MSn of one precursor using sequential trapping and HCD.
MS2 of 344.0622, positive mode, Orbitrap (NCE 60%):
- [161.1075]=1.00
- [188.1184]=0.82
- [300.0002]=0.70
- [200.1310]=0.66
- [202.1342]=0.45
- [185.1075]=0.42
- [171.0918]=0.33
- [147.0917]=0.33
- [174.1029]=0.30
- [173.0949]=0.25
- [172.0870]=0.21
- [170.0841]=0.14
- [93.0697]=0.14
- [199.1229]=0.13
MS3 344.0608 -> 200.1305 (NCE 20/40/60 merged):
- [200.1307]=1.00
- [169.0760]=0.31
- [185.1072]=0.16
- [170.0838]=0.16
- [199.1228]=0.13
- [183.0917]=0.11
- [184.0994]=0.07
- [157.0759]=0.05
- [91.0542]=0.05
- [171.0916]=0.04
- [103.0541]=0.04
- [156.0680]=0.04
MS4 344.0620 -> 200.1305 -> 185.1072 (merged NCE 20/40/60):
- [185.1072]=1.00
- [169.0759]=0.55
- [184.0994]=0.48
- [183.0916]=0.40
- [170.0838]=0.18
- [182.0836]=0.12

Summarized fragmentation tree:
C13H19IN3+ -(H3IN)-> C13H16N2+ -(CH3)-> C12H13N2+
{"adduct": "[M+H]+", "formula": "C13H18IN3", "smiles": "CCC(CC)c1cc(C)nc2c(I)c(C)nn12", "name": "3-iodo-2,5-dimethyl-7-(pentan-3-yl)pyrazolo[1,5-a]pyrimidine"}
